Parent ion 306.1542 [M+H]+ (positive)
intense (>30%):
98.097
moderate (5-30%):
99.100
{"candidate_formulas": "C12H18F3N5O (+1.9 ppm), C15H17F2N5 (+5.6 ppm), C14H19N5O3 (-6.1 ppm), C11H22F3NO5 (+6.3 ppm), C11H20FN5O4 (-9.9 ppm); 20 CHNOPSFCl formulas within 10 ppm", "formula": "C12H18F3N5O", "precursor_ion": "C12H19F3N5O+", "rdbe": "5", "groups": "amide; secondary amine; piperidine; trifluoromethyl", "smiles": "CC1CCNC(C(=O)NCC(n2cncn2)C(F)(F)F)C1", "name": "4-methyl-N-[3,3,3-trifluoro-2-(1H-1,2,4-triazol-1-yl)propyl]piperidine-2-carboxamide", "instrument": "Bruker timsTOF Pro 2", "collision_energy": "40 eV", "ccs": "165.4"}
